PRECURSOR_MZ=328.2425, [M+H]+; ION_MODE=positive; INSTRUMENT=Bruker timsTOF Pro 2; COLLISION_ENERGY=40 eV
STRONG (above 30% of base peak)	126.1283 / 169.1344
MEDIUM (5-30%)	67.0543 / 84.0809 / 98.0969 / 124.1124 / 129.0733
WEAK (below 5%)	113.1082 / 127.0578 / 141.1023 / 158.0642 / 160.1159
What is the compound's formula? C17H33N3OS. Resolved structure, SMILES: CCCN1CCC(NC(=O)N(C)C2CCC(SCC)C2)CC1.
